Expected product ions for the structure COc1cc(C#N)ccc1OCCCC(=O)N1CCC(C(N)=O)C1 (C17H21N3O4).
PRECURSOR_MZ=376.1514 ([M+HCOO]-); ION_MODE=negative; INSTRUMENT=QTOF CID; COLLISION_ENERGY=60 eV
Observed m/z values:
# s (30-100%)
133.017
# m (5-30%)
105.022
# w (0-5%)
148.042
